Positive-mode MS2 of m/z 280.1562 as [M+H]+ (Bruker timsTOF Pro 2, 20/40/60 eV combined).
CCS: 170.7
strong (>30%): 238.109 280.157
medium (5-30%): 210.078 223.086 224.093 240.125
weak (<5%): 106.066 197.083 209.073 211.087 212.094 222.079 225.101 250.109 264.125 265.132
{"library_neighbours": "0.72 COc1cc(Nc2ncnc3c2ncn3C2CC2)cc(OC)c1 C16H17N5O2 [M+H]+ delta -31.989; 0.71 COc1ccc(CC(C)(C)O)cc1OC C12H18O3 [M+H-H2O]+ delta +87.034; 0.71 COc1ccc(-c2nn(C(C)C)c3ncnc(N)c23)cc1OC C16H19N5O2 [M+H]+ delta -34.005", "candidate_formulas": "C13H26FNS2 (-0.5 ppm), C16H17N5 (+1.9 ppm), C12H22FNO5 (+2.6 ppm), C15H22ClN3 (-4.7 ppm), C10H22ClN5O2 (+9.7 ppm); 14 CHNOPSFCl formulas within 10 ppm", "formula": "C16H17N5", "fragments": "240.125 C13H14N5+; 238.109 C13H12N5+; 224.093 C12H10N5+; 223.086 C12H9N5+; 210.078 C11H8N5+", "groups": "aniline nitrogen; benzene ring; imidazole; pyrimidine", "smiles": "CCc1cccc(Nc2ncnc3c2ncn3C2CC2)c1"}
